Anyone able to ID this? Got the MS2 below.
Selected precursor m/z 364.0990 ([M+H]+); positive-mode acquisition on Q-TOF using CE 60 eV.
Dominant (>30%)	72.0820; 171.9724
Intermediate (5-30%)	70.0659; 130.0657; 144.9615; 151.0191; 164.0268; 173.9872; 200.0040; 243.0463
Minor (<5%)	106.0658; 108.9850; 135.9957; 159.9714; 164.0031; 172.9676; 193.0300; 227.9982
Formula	C18H19Cl2N3O
Smiles	CN(CCc1ccccn1)C1CCN(c2ccc(Cl)cc2Cl)C1=O
